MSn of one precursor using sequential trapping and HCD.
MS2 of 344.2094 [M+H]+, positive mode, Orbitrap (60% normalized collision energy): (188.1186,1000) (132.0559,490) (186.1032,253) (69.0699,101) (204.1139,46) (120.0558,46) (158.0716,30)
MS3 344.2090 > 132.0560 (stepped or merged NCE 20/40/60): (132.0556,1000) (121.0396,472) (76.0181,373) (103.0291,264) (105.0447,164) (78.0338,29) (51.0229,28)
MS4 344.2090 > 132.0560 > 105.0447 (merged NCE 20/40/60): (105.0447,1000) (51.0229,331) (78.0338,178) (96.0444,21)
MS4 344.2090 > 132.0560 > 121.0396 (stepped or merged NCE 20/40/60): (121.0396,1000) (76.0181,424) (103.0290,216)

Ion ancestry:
C18H26N5O2+ -(C11H20N2O2)-> C7H6N3+ -(CHN)-> C6H5N2+
1. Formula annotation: C18H25N5O2
2. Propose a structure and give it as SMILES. CCCCN(C)C(=O)c1nc(-c2ccnc(N3CCCCC3)c2)no1
3. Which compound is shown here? N-BUTYL-N-METHYL-3-[2-(PIPERIDIN-1-YL)PYRIDIN-4-YL]-1,2,4-OXADIAZOLE-5-CARBOXAMIDE
